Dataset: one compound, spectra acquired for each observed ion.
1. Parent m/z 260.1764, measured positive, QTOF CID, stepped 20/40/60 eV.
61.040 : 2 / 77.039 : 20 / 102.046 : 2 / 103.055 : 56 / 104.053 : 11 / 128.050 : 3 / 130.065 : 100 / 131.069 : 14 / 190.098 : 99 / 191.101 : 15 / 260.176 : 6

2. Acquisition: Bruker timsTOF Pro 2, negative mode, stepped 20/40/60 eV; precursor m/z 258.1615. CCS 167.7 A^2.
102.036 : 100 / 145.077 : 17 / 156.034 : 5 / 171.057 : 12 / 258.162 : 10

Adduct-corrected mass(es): 259.1691 from 260.1764 as [M+H]+, 259.1688 from 258.1615 as [M-H]-.
Molecular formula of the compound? C15H21N3O. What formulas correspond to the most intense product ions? from the [M-H]- precursor, 171.057 C10H7N2O-, 156.034 C9H4N2O-, 145.077 C9H9N2-, 102.036 C7H4N-. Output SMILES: N(C(=O)NC(C)c1cccc(C#N)c1)C(C)(C)CC. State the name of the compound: 1-[1-(3-cyanophenyl)ethyl]-3-(2-methylbutan-2-yl)urea.
